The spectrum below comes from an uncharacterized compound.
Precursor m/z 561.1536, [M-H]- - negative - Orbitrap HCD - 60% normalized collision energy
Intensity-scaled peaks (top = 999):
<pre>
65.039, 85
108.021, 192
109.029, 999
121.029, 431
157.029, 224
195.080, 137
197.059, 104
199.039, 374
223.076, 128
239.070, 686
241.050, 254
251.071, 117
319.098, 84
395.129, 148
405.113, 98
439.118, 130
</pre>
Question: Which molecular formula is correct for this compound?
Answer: C34H26O8
Question: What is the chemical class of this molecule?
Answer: 2-arylbenzofuran flavonoids
Question: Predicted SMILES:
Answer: CC1=CC2c3c(O)cc(-c4cc5ccc(O)cc5o4)cc3OC3(c4ccc(O)cc4O)Oc4cc(O)ccc4C(C1)C23
Question: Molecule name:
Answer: Albanol A
